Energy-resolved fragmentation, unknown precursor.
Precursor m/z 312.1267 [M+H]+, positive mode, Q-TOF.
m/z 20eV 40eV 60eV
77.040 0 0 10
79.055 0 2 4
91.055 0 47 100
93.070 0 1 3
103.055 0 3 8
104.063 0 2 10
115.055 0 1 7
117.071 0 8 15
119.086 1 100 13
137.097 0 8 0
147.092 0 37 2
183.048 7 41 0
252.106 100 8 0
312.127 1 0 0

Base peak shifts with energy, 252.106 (C13H18NO2S+) first, then 91.055 (C7H7+) at the top of the ramp.
1. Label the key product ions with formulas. 252.106 C13H18NO2S+; 183.048 C9H11O2S+; 119.086 C9H11+; 117.071 C9H9+; 91.055 C7H7+
2. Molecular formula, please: C15H21NO4S
3. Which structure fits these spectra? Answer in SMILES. CC(C)c1ccc(S(=O)(=O)N2CCCC2CC(=O)O)cc1
